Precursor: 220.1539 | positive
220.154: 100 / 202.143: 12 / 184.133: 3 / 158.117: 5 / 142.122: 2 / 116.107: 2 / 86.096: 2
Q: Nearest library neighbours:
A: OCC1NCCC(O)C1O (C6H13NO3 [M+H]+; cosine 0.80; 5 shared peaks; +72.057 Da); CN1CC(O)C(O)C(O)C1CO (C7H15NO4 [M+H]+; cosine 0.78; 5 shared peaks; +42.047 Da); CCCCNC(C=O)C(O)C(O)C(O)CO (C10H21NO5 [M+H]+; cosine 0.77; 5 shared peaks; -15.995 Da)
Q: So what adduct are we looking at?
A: [M+H]+
Q: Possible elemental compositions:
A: C10H21NO4 (-2.0 ppm), C11H22FNS (+4.2 ppm)
Q: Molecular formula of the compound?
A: C10H21NO4
Q: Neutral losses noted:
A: H2O (water) to 202.143
Q: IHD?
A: 1
Q: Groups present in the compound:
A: alcohol, tertiary amine, piperidine
Q: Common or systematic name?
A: Miglustat
Q: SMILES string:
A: CCCCN1CC(O)C(O)C(O)C1CO
Q: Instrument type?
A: Orbitrap ID-X
Q: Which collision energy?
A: NCE 20
